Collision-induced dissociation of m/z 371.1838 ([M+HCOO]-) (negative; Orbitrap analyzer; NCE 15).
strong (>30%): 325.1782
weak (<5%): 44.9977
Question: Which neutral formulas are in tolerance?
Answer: C17H22N6O (+0.3 ppm), C14H31O6P (-0.7 ppm), C13H27FN2O6 (+0.9 ppm), C9H26N8O3S (+2.3 ppm); 17 CHNOPSFCl formulas within 5 ppm
Question: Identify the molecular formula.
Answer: C17H22N6O
Question: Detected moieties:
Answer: urea, benzene ring, pyrrolidine
Question: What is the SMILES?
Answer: CCn1nnnc1-c1cccc(NC(=O)N2CCC(C3CC3)C2)c1
